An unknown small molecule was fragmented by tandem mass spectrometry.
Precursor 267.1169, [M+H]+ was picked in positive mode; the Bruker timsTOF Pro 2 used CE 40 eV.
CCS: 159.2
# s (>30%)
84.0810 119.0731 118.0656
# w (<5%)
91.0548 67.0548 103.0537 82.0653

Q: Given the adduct [M+H]+, what is the neutral mass? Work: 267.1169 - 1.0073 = 266.1096 Da.
Elemental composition C13H18N2O2S (+2.7 ppm, RDBE 6), picked from 21 formulas within 10 ppm.
Consistent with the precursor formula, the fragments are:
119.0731 C8H9N+, loss of C5H10NO2S
118.0656 C8H8N+, loss of C5H11NO2S
91.0548 C7H7+, loss of C6H12N2O2S; benzyl/tropylium
84.0810 C5H10N+, loss of C8H9NO2S; tetrahydropyridinium (piperidine type)
Interpreted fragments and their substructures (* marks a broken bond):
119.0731 *N1CCc2ccccc21
118.0656 *N1CCc2ccccc21
91.0548 *Cc1ccccc1*
84.0810 *C1CCCNC1
The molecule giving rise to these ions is O=S(=O)(C1CCCNC1)N1CCc2ccccc21 (C13H18N2O2S).
